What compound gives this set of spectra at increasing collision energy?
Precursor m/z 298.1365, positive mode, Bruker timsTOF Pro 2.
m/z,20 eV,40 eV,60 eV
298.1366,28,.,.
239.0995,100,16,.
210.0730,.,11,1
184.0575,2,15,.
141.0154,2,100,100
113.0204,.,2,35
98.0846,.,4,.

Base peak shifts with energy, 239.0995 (C12H13F2N2O+) first, then 141.0154 (C7H3F2O+) at the top of the ramp.
Q: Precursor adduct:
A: [M+H]+
Q: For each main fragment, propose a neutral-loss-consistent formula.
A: 239.0995 C12H13F2N2O+, 210.0730 C11H10F2NO+, 184.0575 C9H8F2NO+, 141.0154 C7H3F2O+, 113.0204 C6H3F2+
Q: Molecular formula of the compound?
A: C14H17F2N3O2
Q: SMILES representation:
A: NC(=O)CCN1CCN(C(=O)c2ccc(F)cc2F)CC1
